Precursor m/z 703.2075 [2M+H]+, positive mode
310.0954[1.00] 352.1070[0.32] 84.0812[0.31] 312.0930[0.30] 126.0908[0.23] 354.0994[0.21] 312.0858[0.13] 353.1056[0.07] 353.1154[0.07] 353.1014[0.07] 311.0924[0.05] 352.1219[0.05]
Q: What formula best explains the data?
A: C16H18ClN3O4
Q: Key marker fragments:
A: 84.0812 = tetrahydropyridinium (piperidine type)
Q: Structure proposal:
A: CC(=O)N1CCC(NC(=O)Cn2c(=O)oc3cc(Cl)ccc32)CC1
Q: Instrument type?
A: Bruker timsTOF Pro 2
Q: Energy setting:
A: 60 eV
Q: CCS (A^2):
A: 248.9
